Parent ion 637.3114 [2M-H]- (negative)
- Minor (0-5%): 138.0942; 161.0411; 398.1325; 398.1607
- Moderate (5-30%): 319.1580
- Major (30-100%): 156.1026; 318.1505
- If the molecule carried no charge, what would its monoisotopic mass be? 319.1584
- Molecular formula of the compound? C18H22FNO3
- Count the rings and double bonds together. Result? 8
- Substructure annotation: carboxylic acid; amide; benzene ring; piperidine; aryl fluoride
- 2D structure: O=C(O)CCC1CCCCN1C(=O)CC=Cc1ccc(F)cc1
- Instrument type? Bruker timsTOF Pro 2
- Energy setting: 20/40/60 eV combined
- CCS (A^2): 250.9
